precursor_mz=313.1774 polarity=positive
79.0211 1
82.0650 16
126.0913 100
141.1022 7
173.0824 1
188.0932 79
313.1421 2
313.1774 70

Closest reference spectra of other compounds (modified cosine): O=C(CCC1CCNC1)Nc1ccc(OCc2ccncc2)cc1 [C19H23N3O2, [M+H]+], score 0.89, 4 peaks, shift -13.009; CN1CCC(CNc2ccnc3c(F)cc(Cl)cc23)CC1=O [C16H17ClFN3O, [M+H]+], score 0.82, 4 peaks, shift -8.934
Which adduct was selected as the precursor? [M+H]+
Monoisotopic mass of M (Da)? 312.1699
Formula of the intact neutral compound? C16H20N6O
Major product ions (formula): 188.0932 C9H10N5+; 82.0650 C5H8N+
What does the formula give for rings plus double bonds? 10
Tentative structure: N1CCC(CCc2nc(-c3cnn4c(C)cc(C)nc34)no2)C1
Instrument: Orbitrap ID-X
Energy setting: 20% (normalized)
